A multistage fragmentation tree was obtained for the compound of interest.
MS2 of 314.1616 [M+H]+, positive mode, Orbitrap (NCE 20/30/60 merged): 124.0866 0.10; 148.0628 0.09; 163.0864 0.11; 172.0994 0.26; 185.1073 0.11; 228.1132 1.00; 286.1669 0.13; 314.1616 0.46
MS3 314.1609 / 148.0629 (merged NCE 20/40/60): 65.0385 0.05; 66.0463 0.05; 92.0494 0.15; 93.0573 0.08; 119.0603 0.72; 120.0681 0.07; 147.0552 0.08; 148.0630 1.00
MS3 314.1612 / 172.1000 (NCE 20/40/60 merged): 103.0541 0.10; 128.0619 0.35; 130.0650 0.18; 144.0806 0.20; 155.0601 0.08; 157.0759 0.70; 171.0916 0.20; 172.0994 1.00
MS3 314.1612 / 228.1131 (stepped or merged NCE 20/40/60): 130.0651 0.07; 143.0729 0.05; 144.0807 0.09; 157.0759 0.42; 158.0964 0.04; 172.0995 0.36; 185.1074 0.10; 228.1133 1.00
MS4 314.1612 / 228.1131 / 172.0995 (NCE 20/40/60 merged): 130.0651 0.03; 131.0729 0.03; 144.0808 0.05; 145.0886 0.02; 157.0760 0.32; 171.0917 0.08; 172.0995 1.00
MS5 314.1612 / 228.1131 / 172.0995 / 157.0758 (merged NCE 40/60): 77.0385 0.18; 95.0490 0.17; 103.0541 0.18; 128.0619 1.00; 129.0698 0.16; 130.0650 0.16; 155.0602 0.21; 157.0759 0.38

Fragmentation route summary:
C16H20N5O2+, minus C5H8N3O2 gives C11H12N2+
C16H20N5O2+, minus C3H6N2O gives C13H14N3O+, minus C2H2NO gives C11H12N2+, minus CH3 gives C10H9N2+
1. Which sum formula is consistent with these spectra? C16H19N5O2
2. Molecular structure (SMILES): Cn1nccc1-c1ccc(CCNC(=O)N2CCNC2=O)cc1
